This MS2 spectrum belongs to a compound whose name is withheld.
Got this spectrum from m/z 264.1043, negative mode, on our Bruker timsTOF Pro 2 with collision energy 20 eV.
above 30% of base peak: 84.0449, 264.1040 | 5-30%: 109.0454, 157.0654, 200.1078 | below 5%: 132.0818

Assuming [M-H]-, subtracting the adduct gives 264.1043 + 1.0073 = 265.1116 Da for the neutral.
10 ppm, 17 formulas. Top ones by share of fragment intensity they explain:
C14H16FNO3 +0.6 ppm, 100%
C7H16FN7OS -2.0 ppm, 100%
C8H17FN5O2P +4.5 ppm, 100%
C7H13F2N7O2 +6.4 ppm, 100%
C12H13F2N5 -8.8 ppm, 100%
Tied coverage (C14H16FNO3 / C12H13F2N5). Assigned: C14H16FNO3 | +0.6 ppm | RDBE 7
Interpretation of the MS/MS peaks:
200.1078 C13H14NO-, loss of CHFO2
132.0818 C9H10N-, loss of C5H5FO3
109.0454 C7H6F-, loss of C7H9NO3
84.0449 C4H6NO-, loss of C10H9FO2
Fragment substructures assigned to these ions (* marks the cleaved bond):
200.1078 *c1ccccc1CC(C)NC(=O)C1(*)CC1
132.0818 *NC(C)Cc1ccccc1*
109.0454 *Cc1ccccc1F
The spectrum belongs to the C14H16FNO3 compound CC(Cc1ccccc1F)NC(=O)C1(C(=O)O)CC1.
